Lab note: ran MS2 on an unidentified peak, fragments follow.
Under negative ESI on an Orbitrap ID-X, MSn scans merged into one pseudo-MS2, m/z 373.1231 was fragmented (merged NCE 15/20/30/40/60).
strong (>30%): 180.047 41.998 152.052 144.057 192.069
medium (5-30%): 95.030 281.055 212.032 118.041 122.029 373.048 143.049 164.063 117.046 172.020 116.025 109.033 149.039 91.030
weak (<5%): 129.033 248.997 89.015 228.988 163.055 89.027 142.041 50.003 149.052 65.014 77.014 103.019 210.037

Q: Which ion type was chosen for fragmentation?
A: [M-H]-
Q: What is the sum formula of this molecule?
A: C17H16F2N6O2
Q: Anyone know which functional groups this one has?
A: alcohol, urea, benzene ring, aryl fluoride
Q: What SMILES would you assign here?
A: Cc1nnnn1-c1cc(NC(=O)NCC(O)c2ccc(F)cc2)ccc1F
